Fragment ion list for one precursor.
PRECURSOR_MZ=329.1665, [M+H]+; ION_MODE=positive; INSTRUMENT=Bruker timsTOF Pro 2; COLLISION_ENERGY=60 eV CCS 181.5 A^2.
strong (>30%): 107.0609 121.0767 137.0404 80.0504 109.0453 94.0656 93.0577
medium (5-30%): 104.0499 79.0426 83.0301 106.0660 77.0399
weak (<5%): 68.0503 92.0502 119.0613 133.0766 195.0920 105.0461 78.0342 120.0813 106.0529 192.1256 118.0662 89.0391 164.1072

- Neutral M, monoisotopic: 328.1587
- Parent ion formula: C19H22FN2O2+
- Major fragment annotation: 137.0404 C8H6FO+; 109.0453 C7H6F+; 107.0609 C6H7N2+; 94.0656 C6H8N+; 93.0577 C6H7N+
- Deduce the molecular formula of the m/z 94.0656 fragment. C6H8N+
- Loss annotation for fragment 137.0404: C11H16N2O
- Which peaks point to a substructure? 109.0453 = fluorobenzyl
- Give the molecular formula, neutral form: C19H21FN2O2
- What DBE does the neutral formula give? 10
- Which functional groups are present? amide, benzene ring, pyridine, aryl fluoride
- Compound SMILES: Cc1ccc(C(=O)N(Cc2ccncc2)CC2CCCO2)c(F)c1
